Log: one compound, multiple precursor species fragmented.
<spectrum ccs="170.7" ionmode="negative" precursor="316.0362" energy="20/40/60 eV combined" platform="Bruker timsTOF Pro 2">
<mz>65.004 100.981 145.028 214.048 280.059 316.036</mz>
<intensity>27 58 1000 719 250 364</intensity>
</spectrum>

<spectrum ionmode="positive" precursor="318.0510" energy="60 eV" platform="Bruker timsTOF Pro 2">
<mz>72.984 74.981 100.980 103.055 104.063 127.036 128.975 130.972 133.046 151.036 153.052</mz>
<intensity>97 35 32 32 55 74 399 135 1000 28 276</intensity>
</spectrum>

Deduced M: 317.0435 from 316.0362 as [M-H]-; 317.0437 from 318.0510 as [M+H]+.
What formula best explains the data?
C14H11ClF3NO2
Product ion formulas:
from the [M-H]- precursor, 280.059 C14H9F3NO2-; 214.048 C10H7F3NO-; 145.028 C7H4F3-
Connectivity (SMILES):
CC(NC(=O)c1ccc(Cl)o1)c1ccc(C(F)(F)F)cc1
